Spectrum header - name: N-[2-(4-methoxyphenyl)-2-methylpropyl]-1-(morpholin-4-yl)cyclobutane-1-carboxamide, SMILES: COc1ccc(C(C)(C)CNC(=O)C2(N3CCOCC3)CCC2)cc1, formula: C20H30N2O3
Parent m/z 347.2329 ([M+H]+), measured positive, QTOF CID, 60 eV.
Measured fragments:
BEGIN PEAKS
140.1075[74]
121.0650[5]
112.0760[100]
84.0811[5]
END PEAKS
Ion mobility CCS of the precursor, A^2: 182.2
